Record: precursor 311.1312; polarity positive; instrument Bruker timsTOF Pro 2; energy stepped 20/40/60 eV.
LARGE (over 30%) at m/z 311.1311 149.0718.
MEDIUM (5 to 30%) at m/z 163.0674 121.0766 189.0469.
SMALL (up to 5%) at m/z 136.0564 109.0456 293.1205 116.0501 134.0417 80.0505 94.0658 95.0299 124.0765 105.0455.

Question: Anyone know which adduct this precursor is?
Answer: [M+H]+
Question: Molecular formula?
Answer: C17H15FN4O
Question: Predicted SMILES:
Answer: Cc1ccc(NC(=O)c2ccn(-c3cccc(F)c3)n2)c(C)n1
